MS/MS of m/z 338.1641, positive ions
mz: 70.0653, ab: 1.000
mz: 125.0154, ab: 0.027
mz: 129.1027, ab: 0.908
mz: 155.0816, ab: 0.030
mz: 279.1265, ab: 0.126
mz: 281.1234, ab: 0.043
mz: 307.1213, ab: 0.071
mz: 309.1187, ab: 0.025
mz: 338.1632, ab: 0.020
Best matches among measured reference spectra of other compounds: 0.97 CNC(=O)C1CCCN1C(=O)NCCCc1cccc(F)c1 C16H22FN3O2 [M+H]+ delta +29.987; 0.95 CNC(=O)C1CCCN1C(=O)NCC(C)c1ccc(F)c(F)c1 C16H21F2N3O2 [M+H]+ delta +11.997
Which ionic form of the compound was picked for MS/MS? [M+H]+
Determine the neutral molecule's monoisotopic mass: 337.1557
Which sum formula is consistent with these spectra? C17H24ClN3O2
Top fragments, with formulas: 307.1213 C16H20ClN2O2+; 279.1265 C15H20ClN2O+; 155.0816 C7H11N2O2+; 129.1027 C6H13N2O+; 70.0653 C4H8N+
Resolved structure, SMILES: CNC(=O)C1CCCN1C(=O)NCC(C)(C)c1cccc(Cl)c1
MS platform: Bruker timsTOF Pro 2
Energy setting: stepped 20/40/60 eV
Collision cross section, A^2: 177.9
